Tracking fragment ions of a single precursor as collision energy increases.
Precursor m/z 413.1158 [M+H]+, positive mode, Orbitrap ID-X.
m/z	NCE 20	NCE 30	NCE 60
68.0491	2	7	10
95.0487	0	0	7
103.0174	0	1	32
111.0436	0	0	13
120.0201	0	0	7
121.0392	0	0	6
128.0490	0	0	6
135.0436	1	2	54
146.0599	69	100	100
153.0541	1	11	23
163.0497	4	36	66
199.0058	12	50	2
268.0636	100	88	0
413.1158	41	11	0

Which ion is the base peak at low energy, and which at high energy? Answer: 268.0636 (C12H14NO4S+) and 146.0599 (C9H8NO+), respectively.
fragments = 268.0636 C12H14NO4S+, 199.0058 C8H7O4S+, 146.0599 C9H8NO+, 135.0436 C8H7O2+, 103.0174 C7H3O+
formula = C21H20N2O5S
smiles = COC(=O)c1ccc(S(=O)(=O)N2CCC(Oc3ccc4ccccc4n3)C2)cc1
